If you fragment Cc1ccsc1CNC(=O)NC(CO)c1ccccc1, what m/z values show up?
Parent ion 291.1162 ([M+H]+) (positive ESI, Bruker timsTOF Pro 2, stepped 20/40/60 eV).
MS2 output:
strong (>30%): 111.027 [C6H7S+] 103.055 [C8H7+] 121.065 [C8H9O+]
medium (5-30%): 77.039 [C6H5+] 138.092 [C8H12NO+]
weak (<5%): 171.059 [C7H11N2OS+] 120.081 [C8H10N+] 79.055 [C6H7+] 91.055 [C7H7+] 73.041 [C2H5N2O+] 67.055
CCS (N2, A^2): 241.6
